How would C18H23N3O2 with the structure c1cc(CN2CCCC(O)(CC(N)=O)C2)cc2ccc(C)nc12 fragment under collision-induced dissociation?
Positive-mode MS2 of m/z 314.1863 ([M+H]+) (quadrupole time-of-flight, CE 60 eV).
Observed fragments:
115.055 (11%); 128.062 (16%); 129.070 (12%); 141.058 (20%) "C10H7N+"; 154.066 (18%) "C11H8N+"; 155.073 (13%) "C11H9N+"; 156.081 (100%) "C11H10N+"
Ion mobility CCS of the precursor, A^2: 178.5
